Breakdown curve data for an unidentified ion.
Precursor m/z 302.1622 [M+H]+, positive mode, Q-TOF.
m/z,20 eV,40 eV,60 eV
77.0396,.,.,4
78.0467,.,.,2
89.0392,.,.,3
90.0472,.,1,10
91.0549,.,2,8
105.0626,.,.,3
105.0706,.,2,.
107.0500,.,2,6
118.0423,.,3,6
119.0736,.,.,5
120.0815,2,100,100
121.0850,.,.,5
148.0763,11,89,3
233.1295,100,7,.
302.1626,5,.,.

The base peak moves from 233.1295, C13H17N2O2+, at the lowest energy to 120.0815, C8H10N+, at the highest.
Top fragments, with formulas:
233.1295 C13H17N2O2+, 148.0763 C9H10NO+, 120.0815 C8H10N+, 90.0472 C7H6+
Which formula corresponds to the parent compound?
C15H19N5O2
SMILES:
CNC(=O)c1ccc(CN2CCOCC2c2nc[nH]n2)cc1
